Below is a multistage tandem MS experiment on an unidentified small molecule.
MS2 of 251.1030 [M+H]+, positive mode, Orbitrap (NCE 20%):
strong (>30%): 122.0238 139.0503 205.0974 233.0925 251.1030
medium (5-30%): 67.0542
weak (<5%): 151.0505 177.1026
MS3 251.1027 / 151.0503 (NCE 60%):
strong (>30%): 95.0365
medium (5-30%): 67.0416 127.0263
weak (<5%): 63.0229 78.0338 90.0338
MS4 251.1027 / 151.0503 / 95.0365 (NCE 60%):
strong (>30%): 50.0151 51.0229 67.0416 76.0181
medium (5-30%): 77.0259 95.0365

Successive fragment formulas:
C12H15N2O4+, minus C5H8O2 gives C7H7N2O2+, minus C2H2NO gives C5H5NO+
FORMULA: C12H14N2O4
SMILES: O=C(NCC1(C(=O)O)CCC1)c1cc[nH]c(=O)c1
